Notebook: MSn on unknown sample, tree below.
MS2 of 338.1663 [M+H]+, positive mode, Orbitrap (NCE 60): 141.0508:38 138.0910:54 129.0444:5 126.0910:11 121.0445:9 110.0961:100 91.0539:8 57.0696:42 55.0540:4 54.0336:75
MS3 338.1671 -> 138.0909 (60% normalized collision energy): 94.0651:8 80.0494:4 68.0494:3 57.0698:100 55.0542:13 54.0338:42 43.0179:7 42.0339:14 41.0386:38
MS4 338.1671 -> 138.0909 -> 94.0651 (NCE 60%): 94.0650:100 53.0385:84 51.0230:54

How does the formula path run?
C17H22F2N3O2+ -(C9H10F2N2O)-> C8H12NO+ -(C2H4O)-> C6H8N+
Formula	C17H21F2N3O2
Smiles	CC(NC(=O)NCc1nc(C(C)(C)C)co1)c1cccc(F)c1F
